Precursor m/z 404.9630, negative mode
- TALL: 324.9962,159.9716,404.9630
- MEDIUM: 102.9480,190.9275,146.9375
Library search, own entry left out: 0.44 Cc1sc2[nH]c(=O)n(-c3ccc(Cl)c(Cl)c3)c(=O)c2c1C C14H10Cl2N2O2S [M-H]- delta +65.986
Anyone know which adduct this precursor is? [M+Cl]-
neutral_monoisotopic_mass: 369.9946
Provide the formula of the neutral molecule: C15H12Cl2N2O3S
Ring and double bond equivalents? 10
Annotated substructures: amide; carbamate; benzene ring; thiophene; aryl chloride
Deduced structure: O=C(NCC1CN(c2ccc(Cl)c(Cl)c2)C(=O)O1)c1cccs1
MS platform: Orbitrap ID-X
CE: NCE 15/20/60 merged
